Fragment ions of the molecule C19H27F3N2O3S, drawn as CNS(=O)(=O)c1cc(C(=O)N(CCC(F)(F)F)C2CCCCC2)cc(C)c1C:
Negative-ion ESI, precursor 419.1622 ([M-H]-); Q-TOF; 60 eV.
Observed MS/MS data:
Intense (over 30%): m/z 93.997 [CH4NO2S-]
Moderate (5 to 30%): m/z 257.165 / 64.971 [HO2S-] / 63.963 [O2S-]
Faint (up to 5%): m/z 323.144 [C16H23N2O3S-] / 230.155 [C15H20NO-] / 211.086 / 132.081 [C9H10N-] / 92.989 [CH3NO2S-]
Collision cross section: 199.1
